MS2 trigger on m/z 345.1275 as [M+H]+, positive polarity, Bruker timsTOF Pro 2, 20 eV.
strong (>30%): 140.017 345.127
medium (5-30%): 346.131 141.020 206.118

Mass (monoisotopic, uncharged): 344.1195. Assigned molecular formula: C18H20N2O3S. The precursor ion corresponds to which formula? C18H21N2O3S+. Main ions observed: 206.118 C12H16NO2+, 140.017 C6H6NOS+. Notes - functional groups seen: amide, benzene ring, pyrrolidine, thiazole. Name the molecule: 1-[2-(2,3-dihydro-1,4-benzodioxin-5-yl)pyrrolidin-1-yl]-3-(1,3-thiazol-4-yl)propan-1-one. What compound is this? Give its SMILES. O=C(CCc1cscn1)N1CCCC1c1cccc2c1OCCO2.
